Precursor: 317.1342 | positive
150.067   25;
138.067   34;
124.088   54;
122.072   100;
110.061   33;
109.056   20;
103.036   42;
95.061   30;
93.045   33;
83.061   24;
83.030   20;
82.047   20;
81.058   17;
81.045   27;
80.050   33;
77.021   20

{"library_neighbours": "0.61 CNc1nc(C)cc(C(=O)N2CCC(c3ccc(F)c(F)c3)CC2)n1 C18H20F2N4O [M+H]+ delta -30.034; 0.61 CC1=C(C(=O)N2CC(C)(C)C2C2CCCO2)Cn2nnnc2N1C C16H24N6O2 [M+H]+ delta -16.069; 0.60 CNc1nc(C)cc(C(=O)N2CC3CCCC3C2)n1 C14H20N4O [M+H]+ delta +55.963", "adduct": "[M+H]+", "neutral_mass": "316.1259", "candidate_formulas": "C11H20ClF3N4O (-2.7 ppm), C12H15F3N6O (+3.1 ppm), C19H21FOS (-8.8 ppm); 52 CHNOPSFCl formulas within 10 ppm", "formula": "C12H15F3N6O", "fragments": "110.061 C6H8NO+, 83.061 C4H7N2+, 77.021 C3H3F2+", "groups": "amide; trifluoromethyl", "smiles": "CC1=C(C(=O)NC(C2CC2)C(F)(F)F)Cn2nnnc2N1C", "instrument": "Bruker timsTOF Pro 2", "collision_energy": "40 eV", "ccs": "172.3"}
